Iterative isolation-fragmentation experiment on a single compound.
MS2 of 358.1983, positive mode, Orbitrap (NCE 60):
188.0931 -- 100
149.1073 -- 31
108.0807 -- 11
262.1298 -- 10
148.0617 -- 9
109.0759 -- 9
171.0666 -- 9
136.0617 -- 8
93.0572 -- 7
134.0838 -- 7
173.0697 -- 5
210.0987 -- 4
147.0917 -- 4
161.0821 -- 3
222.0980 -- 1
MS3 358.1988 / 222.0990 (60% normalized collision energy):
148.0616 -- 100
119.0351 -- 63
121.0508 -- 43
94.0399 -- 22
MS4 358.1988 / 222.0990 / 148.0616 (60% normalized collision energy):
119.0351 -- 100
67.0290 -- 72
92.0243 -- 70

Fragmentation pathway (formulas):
C17H24N7O2+, minus C8H12N2 gives C9H12N5O2+, minus C3H6O2 gives C6H6N5+
1. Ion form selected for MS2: [M+H]+
2. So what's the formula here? C17H23N7O2
3. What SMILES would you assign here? Cc1n[nH]c(C)c1C1CCCN1c1ncnc2c1ncn2C(CO)CO
